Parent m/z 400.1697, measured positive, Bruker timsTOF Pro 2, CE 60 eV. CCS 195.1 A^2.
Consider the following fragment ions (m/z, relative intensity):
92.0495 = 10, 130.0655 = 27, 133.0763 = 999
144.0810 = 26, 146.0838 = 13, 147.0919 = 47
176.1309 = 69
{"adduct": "[M+H]+", "formula": "C21H25N3O3S", "smiles": "CC1CN(C)c2ccccc2N(S(=O)(=O)c2ccc3c(c2)C(C)(C)C(=O)N3)C1"}
